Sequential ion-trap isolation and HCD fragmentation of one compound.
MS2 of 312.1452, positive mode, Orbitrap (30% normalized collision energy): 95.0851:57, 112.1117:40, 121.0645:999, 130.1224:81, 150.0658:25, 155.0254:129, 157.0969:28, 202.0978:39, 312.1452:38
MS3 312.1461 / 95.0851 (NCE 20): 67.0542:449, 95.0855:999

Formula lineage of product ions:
C16H18N5O2+, minus C9H7N5O2 gives C7H11+
Question: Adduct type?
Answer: [M+H]+
Question: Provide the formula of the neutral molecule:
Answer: C16H17N5O2
Question: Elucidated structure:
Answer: COc1ccc(Cc2noc(C3CCc4ncnn4C3)n2)cc1
